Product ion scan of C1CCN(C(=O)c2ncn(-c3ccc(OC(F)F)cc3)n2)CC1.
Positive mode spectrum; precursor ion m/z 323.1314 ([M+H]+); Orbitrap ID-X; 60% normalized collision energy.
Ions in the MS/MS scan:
      Mass  INTENSITY Annotation
    69.070          5      C5H9+
    84.081          5    C5H10N+
   133.040          2
   160.050         13   C8H6N3O+
   171.036          2
   183.036          5
   238.043          3 C10H6F2N3O2+
   256.053        100 C13H7FN3O2+
   323.131          2 C15H17F2N4O2+
